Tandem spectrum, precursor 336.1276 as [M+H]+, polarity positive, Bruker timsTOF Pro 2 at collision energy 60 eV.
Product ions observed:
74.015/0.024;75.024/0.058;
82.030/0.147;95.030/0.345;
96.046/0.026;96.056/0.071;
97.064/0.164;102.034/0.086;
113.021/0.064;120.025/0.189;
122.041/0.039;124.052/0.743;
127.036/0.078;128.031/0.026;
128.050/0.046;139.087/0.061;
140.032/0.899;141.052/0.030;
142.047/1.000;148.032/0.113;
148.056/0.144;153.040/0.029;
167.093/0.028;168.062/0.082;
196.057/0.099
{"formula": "C15H15F2N5O2", "smiles": "C1(NC(=O)Cc2cnnn2C)CCN(c2c(F)cccc2F)C1=O"}
